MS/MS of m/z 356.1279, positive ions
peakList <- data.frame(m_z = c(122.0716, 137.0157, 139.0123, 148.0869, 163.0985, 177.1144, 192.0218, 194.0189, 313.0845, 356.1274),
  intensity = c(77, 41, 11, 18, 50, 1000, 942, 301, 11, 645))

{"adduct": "[M+H]+", "candidate_formulas": "C18H18ClN5O (+1.8 ppm), C17H23Cl2N3O (-3.4 ppm), C12H25N3O5S2 (-8.3 ppm), C12H17N7O6 (-9.6 ppm); 83 CHNOPSFCl formulas within 10 ppm", "formula": "C18H18ClN5O", "precursor_ion": "C18H19ClN5O+", "fragments": "192.0218 C10H7ClNO+; 177.1144 C9H13N4+; 163.0985 C8H11N4+; 122.0716 C6H8N3+", "rdbe": "12", "groups": "tertiary amine; benzene ring; piperazine; pyrimidine; aryl chloride", "smiles": "Clc1ccc(-c2cnc(CN3CCN(c4ncccn4)CC3)o2)cc1", "instrument": "Bruker timsTOF Pro 2", "collision_energy": "20 eV", "ccs": "191.6"}
